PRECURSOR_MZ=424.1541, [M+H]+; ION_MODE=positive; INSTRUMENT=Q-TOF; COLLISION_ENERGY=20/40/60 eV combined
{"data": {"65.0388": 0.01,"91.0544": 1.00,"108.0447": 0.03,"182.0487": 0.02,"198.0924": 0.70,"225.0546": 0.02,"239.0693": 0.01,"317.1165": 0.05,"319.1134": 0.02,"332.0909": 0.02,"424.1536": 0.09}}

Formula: C22H22ClN5O2
Smiles: O=C(NCc1cccnc1OCc1ccccc1)c1nc(N2CCCC2)ncc1Cl
